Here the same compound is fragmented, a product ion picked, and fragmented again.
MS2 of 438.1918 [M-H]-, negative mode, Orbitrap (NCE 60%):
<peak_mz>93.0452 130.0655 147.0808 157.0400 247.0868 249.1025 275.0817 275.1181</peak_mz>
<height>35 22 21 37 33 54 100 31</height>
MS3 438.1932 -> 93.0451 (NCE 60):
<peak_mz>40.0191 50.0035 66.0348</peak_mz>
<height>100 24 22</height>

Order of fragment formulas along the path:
C26H24N5O2- -(C21H19N3O2)-> C5H5N2-
{"formula": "C26H25N5O2", "smiles": "Cc1cccc(C(=O)Nc2c(C(=O)N3CCN(c4ccccn4)CC3)[nH]c3ccccc23)c1"}
